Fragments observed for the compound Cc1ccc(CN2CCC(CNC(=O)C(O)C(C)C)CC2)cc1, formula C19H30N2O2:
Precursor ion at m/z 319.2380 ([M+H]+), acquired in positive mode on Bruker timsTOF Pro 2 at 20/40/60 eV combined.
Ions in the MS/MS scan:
High, over 30%: 105.071 / 319.238
Mid, 5 to 30%: 77.039 / 79.055 / 103.055
Low, up to 5%: 96.081 / 213.160
Ion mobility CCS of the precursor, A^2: 178.8
